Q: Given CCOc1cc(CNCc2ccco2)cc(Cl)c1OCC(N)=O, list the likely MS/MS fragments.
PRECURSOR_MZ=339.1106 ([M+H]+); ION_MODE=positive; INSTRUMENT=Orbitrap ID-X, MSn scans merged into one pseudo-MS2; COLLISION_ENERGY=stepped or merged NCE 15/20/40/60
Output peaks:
mz:53.0021 int:32
mz:53.0385 int:3 [C4H5+]
mz:58.0287 int:25 [C2H4NO+]
mz:65.0385 int:13 [C5H5+]
mz:75.0228 int:10
mz:81.0334 int:17 [C5H5O+]
mz:92.0493 int:3 [C6H6N+]
mz:93.0572 int:6 [C6H7N+]
mz:121.0283 int:5
mz:127.0182 int:2
mz:138.9944 int:2 [C7H4ClO+]
mz:156.0209 int:26 [C7H7ClNO+]
mz:157.0049 int:86
mz:169.0051 int:6 [C8H6ClO2+]
mz:184.0523 int:21 [C9H11ClNO+]
mz:185.0364 int:25 [C9H10ClO2+]
mz:197.0001 int:5 [C9H6ClO3+]
mz:242.0579 int:100 [C11H13ClNO3+]
